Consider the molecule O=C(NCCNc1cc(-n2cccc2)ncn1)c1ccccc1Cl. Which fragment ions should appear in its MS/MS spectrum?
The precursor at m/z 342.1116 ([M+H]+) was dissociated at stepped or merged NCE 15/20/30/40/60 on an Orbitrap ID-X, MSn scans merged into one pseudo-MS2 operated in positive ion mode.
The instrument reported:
75.0229 [8];
117.0446 [4];
129.0100 [3];
134.0711 [2];
138.9944 [90];
161.0821 [7];
182.0366 [19];
187.0978 [12];
218.0715 [2];
234.1027 [3];
261.1135 [4];
288.1245 [20];
324.1009 [10];
342.1112 [100]
